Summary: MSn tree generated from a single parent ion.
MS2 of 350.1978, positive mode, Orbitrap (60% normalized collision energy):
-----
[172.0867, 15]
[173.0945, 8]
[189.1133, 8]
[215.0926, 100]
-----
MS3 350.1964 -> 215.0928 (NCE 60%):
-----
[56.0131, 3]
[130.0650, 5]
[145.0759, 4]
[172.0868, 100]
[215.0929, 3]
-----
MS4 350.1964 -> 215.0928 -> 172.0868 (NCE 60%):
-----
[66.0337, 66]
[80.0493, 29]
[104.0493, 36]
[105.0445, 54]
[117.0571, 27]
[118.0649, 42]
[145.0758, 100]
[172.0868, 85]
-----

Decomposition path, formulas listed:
C20H24N5O+ -(C9H13N)-> C11H11N4O+ -(CHNO)-> C10H10N3+
Adduct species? [M+H]+
Neutral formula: C20H23N5O
Write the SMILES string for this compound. Cn1nc(-c2cccnc2)cc1CNC(=O)NCCCc1ccccc1
